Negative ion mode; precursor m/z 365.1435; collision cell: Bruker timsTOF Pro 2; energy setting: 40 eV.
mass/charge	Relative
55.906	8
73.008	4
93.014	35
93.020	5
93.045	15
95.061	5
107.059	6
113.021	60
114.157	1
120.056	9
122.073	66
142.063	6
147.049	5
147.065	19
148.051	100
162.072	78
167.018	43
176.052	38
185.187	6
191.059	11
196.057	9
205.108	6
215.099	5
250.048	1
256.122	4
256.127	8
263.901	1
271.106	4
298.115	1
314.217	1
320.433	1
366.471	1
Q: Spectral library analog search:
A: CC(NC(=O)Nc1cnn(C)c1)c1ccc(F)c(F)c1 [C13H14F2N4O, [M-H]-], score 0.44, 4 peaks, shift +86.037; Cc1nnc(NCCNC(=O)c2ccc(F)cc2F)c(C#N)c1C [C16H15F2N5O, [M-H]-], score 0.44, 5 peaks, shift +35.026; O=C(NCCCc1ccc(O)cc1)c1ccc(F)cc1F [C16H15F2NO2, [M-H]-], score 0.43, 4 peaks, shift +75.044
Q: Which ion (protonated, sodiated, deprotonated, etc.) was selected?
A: [M+HCOO]-
Q: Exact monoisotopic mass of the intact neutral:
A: 320.1449
Q: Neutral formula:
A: C16H18F2N4O
Q: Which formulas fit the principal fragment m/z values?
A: 176.052 C10H7FNO-, 162.072 C10H9FN-, 148.051 C7H6N3O-, 122.073 C6H8N3-, 120.056 C6H6N3-, 113.021 C6H3F2-, 93.045 C5H5N2-, 93.014 C6H2F-
Q: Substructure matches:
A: urea, benzene ring, pyrimidine, aryl fluoride
Q: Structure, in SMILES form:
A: CCC(NC(=O)NCc1ccnc(C)n1)c1cc(F)ccc1F
